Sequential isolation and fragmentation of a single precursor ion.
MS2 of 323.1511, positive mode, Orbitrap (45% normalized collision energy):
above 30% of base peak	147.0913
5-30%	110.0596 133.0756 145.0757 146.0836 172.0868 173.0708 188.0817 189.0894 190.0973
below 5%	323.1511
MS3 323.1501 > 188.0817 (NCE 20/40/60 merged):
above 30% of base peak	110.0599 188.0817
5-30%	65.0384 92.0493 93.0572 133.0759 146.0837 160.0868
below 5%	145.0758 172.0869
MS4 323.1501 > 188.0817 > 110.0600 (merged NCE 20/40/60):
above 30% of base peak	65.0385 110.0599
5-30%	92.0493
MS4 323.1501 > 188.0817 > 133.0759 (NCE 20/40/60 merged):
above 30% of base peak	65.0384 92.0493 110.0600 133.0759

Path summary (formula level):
C18H19N4O2+ -(C8H9NO)-> C10H10N3O+ -(C2HNO)-> C8H9N2+
adduct	[M+H]+
formula	C18H18N4O2
smiles	c1(C(=O)NN=Cc2ccccc2OC)c(C)nc2ccc(C)cn12
